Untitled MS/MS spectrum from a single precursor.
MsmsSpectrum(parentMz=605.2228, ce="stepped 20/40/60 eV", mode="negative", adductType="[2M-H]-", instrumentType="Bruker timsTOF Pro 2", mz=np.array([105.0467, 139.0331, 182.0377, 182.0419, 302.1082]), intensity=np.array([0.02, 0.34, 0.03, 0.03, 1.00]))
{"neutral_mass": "303.1154", "precursor_ion": "C28H33N10O2S2-", "fragments": "302.1082 C14H16N5OS-, 139.0331 C6H7N2S-", "formula": "C14H17N5OS", "rdbe": "9", "groups": "urea, thiazole, pyrimidine", "smiles": "Cc1cnc(CCNC(=O)Nc2nc3c(s2)CCC3)nc1"}
